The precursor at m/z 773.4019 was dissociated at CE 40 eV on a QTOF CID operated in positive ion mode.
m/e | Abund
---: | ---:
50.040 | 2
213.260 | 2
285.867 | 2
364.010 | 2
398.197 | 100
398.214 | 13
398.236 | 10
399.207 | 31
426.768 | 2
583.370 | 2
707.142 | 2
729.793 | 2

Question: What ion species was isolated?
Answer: [2M+Na]+
Question: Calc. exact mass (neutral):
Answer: 375.2059
Question: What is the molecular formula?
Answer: C22H25N5O
